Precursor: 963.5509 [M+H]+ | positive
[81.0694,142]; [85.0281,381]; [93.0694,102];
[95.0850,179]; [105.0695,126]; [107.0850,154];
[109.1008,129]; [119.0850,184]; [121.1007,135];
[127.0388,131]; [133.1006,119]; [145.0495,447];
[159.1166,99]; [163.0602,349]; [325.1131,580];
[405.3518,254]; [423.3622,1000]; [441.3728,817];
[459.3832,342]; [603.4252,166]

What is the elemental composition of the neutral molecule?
C48H82O19
Chemotaxonomic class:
Lipids and lipid-like molecules > Steroids and steroid derivatives > Steroidal glycosides
Structural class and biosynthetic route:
Terpenoids > Triterpenoids > Cucurbitane triterpenoids
Any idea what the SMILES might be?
CC(CCC(OC1OC(COC2OC(CO)C(O)C(O)C2O)C(O)C(O)C1O)C(C)(C)O)C1CCC2(C)C3CC=C4C(CCC(OC5OC(CO)C(O)C(O)C5O)C4(C)C)C3(C)C(O)CC12C
Can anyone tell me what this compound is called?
Mogroside III
Found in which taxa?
Siraitia grosvenorii
Instrument:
Orbitrap ID-X
Energy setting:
merged NCE 15/20/60
